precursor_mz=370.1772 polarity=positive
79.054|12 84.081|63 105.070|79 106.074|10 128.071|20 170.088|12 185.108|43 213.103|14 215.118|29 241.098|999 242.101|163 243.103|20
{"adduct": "[M+H]+", "candidate_formulas": "C20H29ClFNS (+1.6 ppm), C20H23N3O4 (+2.9 ppm), C15H32ClN3OS2 (+6.5 ppm); 64 CHNOPSFCl formulas within 10 ppm", "formula": "C20H23N3O4", "precursor_ion": "C20H24N3O4+", "fragments": "241.098 C14H13N2O2+; 185.108 C12H13N2+; 105.070 C8H9+; 84.081 C5H10N+", "smiles": "Cc1cccc(Oc2ncccc2NC(=O)C(=O)N2CCCC(O)C2)c1C", "instrument": "Bruker timsTOF Pro 2", "collision_energy": "40 eV", "ccs": "196.3"}
